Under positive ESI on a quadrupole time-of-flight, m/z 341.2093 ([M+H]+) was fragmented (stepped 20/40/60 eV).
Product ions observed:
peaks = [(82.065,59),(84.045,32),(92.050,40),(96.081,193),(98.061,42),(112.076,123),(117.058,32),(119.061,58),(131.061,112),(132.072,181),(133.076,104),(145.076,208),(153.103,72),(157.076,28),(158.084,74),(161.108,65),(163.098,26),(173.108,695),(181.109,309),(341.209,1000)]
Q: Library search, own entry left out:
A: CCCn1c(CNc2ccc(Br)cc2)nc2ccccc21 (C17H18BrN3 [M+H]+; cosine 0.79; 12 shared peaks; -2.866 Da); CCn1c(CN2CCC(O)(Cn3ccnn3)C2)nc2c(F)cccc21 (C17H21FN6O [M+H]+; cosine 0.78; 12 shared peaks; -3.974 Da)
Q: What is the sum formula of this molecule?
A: C18H24N6O
Q: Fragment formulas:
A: 181.109 C8H13N4O+, 173.108 C11H13N2+, 145.076 C9H9N2+
Q: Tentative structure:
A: CCCn1c(CN2CCC(O)(Cn3ccnn3)C2)nc2ccccc21
